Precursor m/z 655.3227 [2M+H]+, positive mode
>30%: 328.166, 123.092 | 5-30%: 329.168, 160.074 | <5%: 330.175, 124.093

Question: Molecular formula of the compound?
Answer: C18H21N3O3
Question: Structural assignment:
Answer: Cc1nn(C)c(C)c1CC(=O)N1CC(CC(=O)O)c2ccccc21
Question: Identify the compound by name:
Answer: 2-{1-[2-(1,3,5-trimethyl-1H-pyrazol-4-yl)acetyl]-2,3-dihydro-1H-indol-3-yl}acetic acid
Question: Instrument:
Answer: Bruker timsTOF Pro 2
Question: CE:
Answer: 60 eV
Question: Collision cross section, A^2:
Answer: 233.8
